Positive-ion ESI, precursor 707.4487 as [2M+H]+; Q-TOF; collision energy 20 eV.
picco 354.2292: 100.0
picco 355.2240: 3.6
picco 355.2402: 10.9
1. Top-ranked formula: C20H27N5O
